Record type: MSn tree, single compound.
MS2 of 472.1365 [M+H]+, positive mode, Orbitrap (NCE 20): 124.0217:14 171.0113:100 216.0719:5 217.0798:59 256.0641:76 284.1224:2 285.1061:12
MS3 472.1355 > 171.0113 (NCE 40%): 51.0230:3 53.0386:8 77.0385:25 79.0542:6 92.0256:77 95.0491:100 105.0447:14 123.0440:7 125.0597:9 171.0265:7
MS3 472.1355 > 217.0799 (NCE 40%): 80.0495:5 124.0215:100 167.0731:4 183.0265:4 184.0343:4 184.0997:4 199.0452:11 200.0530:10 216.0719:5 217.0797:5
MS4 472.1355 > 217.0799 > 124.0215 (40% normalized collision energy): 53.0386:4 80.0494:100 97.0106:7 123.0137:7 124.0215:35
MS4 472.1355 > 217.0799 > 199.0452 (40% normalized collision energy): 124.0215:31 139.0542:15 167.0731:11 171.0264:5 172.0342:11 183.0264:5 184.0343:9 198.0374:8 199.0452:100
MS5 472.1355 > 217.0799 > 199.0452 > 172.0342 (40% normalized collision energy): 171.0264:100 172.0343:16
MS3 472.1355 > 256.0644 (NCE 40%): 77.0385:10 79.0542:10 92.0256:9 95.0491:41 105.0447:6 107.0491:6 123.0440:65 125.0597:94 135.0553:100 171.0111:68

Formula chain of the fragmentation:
C23H26N3O4S2+ -(C16H19N3OS)-> C7H7O3S+
C23H26N3O4S2+ -(C11H13NO4S)-> C12H13N2S+ -(C6H7N)-> C6H6NS+
C23H26N3O4S2+ -(C11H13NO4S)-> C12H13N2S+ -(H4N)-> C12H9NS+ -(CHN)-> C11H8S+
C23H26N3O4S2+ -(C12H12N2S)-> C11H14NO4S+
Formula:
C23H25N3O4S2
Proper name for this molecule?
BI-6C9
Suggested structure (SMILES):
COc1ccc(S(=O)(=O)NCCCC(=O)Nc2ccc(Sc3ccc(N)cc3)cc2)cc1
